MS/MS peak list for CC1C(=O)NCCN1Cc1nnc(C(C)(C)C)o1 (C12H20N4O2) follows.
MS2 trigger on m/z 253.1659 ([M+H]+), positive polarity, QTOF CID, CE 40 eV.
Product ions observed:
127.0878:293 99.0928:999 84.0691:41 82.0661:47 70.0669:39
